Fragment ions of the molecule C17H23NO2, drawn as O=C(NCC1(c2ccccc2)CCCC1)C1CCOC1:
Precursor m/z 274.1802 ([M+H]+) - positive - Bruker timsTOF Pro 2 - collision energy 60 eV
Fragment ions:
peak_mz:
65.039,79.054,81.070,91.054,115.054,117.070
RelativeIntensity:
5,3,3,100,5,5
Ion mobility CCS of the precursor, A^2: 164.6
